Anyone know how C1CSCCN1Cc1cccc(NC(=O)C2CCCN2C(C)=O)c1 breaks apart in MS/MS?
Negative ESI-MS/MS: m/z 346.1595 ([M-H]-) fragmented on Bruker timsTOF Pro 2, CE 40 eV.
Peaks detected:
207.097   97
304.150   100
305.149   9
Ion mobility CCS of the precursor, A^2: 193.8
